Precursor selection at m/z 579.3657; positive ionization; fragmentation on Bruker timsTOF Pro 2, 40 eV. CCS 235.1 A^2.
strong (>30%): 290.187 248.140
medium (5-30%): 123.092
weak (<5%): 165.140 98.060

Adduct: [2M+H]+
Formula: C16H23N3O2
Fragments: 290.187 C16H24N3O2+, 248.140 C13H18N3O2+, 123.092 C7H11N2+
Rdbe: 7
Name: (2R)-N-{3-[methyl(propan-2-yl)amino]phenyl}-6-oxopiperidine-2-carboxamide
Smiles: N(C(=O)C1CCCC(=O)N1)c1cccc(N(C)C(C)C)c1
